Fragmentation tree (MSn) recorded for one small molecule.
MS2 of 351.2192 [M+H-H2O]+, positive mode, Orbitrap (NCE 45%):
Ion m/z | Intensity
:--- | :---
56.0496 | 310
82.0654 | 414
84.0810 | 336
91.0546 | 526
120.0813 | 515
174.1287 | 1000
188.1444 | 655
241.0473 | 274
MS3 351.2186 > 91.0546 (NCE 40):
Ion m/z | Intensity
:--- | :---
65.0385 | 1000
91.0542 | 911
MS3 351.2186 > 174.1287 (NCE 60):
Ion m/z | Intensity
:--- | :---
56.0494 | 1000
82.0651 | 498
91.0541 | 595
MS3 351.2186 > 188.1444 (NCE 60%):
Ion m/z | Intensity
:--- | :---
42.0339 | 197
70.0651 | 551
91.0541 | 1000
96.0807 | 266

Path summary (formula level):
C21H27N4O+ -(C14H20N4O)-> C7H7+
C21H27N4O+ -(C9H11N3O)-> C12H16N+
C21H27N4O+ -(C8H9N3O)-> C13H18N+
{"formula": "C21H28N4O2", "smiles": "O=C(Cn1cc(CC2(O)CCC2)nn1)N1CCC(Cc2ccccc2)CC1"}
